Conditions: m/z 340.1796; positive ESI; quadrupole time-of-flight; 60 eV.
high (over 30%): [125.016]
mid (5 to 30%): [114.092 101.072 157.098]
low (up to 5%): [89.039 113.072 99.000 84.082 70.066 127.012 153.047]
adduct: [M+H]+
neutral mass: 339.1714
candidate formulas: C10H26ClN9S (+0.8 ppm), C14H29NO6S (+2.3 ppm), C17H26ClN3O2 (+2.9 ppm), C23H21N3 (-3.6 ppm), C13H30N3O3PS (-6.6 ppm); 32 CHNOPSFCl formulas within 10 ppm
formula: C17H26ClN3O2
precursor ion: C17H27ClN3O2+
fragments: 157.098 C7H13N2O2+, 125.016 C7H6Cl+, 114.092 C6H12NO+, 101.072 C4H9N2O+, 89.039 C7H5+
rdbe: 6
groups: tertiary amine; urea; benzene ring; morpholine; aryl chloride
smiles: CC(Cc1ccc(Cl)cc1)N(C)C(=O)NCCN1CCOCC1
